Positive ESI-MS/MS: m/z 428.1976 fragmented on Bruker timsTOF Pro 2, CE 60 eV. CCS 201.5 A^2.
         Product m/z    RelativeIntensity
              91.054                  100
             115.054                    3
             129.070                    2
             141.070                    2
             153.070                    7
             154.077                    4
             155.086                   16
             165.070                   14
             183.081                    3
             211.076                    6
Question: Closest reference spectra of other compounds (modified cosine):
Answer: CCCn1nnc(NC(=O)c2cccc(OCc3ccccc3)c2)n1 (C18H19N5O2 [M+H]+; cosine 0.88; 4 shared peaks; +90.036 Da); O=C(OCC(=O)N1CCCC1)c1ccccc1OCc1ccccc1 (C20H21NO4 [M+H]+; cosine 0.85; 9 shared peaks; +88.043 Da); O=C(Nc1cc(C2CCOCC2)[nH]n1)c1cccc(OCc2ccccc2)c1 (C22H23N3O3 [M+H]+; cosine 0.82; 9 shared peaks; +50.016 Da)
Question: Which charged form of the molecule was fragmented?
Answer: [M+H]+
Question: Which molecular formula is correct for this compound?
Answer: C26H25N3O3
Question: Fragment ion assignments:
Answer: 211.076 C14H11O2+, 165.070 C13H9+, 155.086 C12H11+, 153.070 C12H9+, 91.054 C7H7+
Question: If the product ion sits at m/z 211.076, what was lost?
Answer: C12H15N3O
Question: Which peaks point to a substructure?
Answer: 91.054 = benzyl/tropylium
Question: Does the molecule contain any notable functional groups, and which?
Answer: amide; benzene ring; piperidine; imidazole
Question: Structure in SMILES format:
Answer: c1cccc(COc2cccc(C(=O)N3CCC(n4c(=O)[nH]c5ccccc54)CC3)c2)c1
Question: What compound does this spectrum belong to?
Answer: 1-{1-[3-(benzyloxy)benzoyl]piperidin-4-yl}-2,3-dihydro-1H-1,3-benzodiazol-2-one
